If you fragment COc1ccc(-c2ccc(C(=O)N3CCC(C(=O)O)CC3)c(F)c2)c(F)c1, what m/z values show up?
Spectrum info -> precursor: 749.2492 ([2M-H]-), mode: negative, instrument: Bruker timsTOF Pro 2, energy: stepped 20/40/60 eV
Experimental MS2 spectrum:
374.1210 | 100
219.0626 | 15
Collision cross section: 276.4
